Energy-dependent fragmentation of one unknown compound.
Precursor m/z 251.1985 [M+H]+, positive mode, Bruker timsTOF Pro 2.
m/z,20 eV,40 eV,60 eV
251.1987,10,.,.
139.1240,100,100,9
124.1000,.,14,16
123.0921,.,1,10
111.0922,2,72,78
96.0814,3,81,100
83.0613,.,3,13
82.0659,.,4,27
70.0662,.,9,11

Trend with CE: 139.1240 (C8H15N2+) dominant early, 96.0814 (C6H10N+) dominant late.
{"formula": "C12H22N6", "smiles": "CCCn1nnnc1CN1CCN2CCCC2C1"}
